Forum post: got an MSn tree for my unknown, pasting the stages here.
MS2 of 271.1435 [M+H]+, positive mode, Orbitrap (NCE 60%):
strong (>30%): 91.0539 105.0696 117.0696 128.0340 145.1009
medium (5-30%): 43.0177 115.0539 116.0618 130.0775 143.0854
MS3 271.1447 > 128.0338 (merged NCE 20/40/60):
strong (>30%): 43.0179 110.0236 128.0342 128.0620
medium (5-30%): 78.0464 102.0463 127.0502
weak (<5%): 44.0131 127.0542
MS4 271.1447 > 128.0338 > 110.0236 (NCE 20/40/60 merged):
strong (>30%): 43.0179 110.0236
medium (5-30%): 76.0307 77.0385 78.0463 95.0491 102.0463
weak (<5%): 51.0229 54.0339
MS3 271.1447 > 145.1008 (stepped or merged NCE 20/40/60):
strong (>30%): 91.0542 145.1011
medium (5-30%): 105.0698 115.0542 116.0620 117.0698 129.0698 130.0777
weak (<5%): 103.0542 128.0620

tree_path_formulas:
C16H19N2O2+ -(C5H6N2O2)-> C11H13+
1. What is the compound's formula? C16H18N2O2
2. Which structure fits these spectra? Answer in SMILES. Cc1cc(C(=O)NC2(C)CCCc3ccccc32)no1
